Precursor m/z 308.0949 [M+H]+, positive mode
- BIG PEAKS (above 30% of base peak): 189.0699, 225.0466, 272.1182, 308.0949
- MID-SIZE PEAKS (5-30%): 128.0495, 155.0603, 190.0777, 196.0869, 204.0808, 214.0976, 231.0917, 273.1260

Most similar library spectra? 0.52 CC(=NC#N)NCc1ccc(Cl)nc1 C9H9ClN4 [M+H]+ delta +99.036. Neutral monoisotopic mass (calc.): 307.0876. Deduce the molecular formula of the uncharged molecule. C18H14ClN3. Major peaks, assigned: 272.1182 C18H14N3+, 225.0466 C15H10Cl+, 189.0699 C15H9+. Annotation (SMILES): n1nc2n(c1C)-c1ccccc1C(c1ccc(Cl)cc1)=CC2. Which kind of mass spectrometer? Orbitrap ID-X, MSn scans merged into one pseudo-MS2. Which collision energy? stepped or merged NCE 20/40/45/60.
